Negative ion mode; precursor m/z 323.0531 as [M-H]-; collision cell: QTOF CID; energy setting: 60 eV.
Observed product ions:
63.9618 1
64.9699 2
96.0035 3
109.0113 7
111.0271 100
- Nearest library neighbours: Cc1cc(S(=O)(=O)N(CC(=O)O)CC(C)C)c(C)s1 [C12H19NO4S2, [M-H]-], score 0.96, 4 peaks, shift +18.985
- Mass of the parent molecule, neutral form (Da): 324.0602
- Which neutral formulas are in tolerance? C14H16N2O3S2 (+0.4 ppm), C17H12F4S (+2.4 ppm), C11H17FN2O4S2 (-3.1 ppm), C7H19ClFN4O3PS (+4.9 ppm), C22H9FO2 (+5.3 ppm); 96 CHNOPSFCl formulas within 10 ppm
- Neutral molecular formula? C14H16N2O3S2
- Write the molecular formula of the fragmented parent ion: C14H15N2O3S2-
- Canonical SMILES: Cc1cc(S(=O)(=O)NC(C(N)=O)c2ccccc2)c(C)s1
